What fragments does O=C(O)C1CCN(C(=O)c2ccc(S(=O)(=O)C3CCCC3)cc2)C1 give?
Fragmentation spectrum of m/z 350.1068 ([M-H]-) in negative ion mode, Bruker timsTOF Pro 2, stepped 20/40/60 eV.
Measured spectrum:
| peak_mz | Int. % | assignment |
| :--- | :--- | :--- |
| 350.106 | 100 | C17H20NO5S- |
| 306.116 | 79 | C16H20NO3S- |
| 209.064 | 56 | C11H13O2S- |
| 139.993 | 36 | C6H4O2S- |
| 196.007 | 10 | C8H6NO3S- |
| 148.040 | 8 |  |
| 133.032 | 7 | C5H9O2S- |
| 76.031 | 5 | C6H4- |
| 132.046 | 4 | C8H6NO- |
CCS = 189.1
